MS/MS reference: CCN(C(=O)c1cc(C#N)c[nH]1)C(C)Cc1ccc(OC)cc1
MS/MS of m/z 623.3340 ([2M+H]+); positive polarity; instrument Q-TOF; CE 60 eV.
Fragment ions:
149.096 / 100 C10H13O+
121.065 / 77 C8H9O+
91.055 / 9 C7H7+
164.083 / 6 C8H10N3O+
108.057 / 3 C5H6N3+
Collision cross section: 240.7
